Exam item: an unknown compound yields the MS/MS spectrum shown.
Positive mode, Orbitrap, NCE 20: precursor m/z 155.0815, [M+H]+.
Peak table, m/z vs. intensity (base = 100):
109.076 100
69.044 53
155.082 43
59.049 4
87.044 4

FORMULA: C7H10N2O2
SMILES: CC(C)(C(=O)O)n1cccn1
